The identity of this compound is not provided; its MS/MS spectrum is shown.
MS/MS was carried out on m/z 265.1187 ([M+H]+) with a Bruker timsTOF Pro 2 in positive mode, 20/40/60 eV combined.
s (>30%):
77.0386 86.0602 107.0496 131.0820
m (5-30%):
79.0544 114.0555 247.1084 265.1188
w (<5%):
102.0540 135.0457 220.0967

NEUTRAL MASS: 264.1110
PRECURSOR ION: C13H17N2O4+
FRAGMENTS: 131.0820 C5H11N2O2+, 107.0496 C7H7O+, 86.0602 C4H8NO+, 79.0544 C6H7+, 77.0386 C6H5+
DIAGNOSTIC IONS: 77.0386 = phenyl
FORMULA: C13H16N2O4
RDBE: 7
GROUPS: amide, phenol, benzene ring, morpholine
NAME: 4-[2-(2-hydroxyphenyl)acetyl]morpholine-2-carboxamide
SMILES: c1ccc(O)c(CC(=O)N2CCOC(C(N)=O)C2)c1
